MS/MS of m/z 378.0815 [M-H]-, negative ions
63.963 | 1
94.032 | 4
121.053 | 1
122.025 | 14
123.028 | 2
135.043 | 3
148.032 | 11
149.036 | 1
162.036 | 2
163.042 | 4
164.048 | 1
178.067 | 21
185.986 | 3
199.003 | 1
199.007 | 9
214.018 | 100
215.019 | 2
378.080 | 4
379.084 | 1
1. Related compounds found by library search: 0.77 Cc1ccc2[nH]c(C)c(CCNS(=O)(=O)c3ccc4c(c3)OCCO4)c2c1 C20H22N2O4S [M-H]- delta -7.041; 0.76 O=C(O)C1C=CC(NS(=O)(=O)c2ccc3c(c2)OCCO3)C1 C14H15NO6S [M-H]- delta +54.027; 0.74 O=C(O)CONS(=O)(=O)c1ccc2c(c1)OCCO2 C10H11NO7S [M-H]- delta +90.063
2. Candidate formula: C18H18FNO5S
3. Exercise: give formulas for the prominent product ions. 214.018 C8H8NO4S-, 199.007 C8H7O4S-, 178.067 C10H9FNO-
4. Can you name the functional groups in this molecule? methoxy, sulfonamide, benzene ring, aryl fluoride
5. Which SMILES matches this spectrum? COc1cc2c(cc1F)CCC2NS(=O)(=O)c1ccc2c(c1)OCCO2
6. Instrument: Bruker timsTOF Pro 2
7. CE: 40 eV
8. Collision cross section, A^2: 187.2
